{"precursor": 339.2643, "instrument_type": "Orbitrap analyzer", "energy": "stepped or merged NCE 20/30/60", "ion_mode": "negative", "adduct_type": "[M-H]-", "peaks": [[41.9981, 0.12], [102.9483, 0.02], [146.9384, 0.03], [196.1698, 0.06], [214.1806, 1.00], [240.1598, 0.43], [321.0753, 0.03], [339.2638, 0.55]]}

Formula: C19H36N2O3
Name: CUDA
Smiles: O=C(O)CCCCCCCCCCCNC(=O)NC1CCCCC1
